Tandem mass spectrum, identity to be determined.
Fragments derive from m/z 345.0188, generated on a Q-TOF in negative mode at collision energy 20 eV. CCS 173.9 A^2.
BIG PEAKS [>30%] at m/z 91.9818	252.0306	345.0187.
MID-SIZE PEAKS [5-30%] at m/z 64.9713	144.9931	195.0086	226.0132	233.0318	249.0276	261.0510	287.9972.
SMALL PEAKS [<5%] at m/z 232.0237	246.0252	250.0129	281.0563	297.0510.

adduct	[M-H]-
formula	C13H12F2N2O3S2
groups	amide; sulfonamide; benzene ring; thiophene; aryl fluoride
smiles	CNS(=O)(=O)c1csc(C(=O)N(C)c2ccc(F)c(F)c2)c1
name	N-(3,4-difluorophenyl)-N-methyl-4-(methylsulfamoyl)thiophene-2-carboxamide
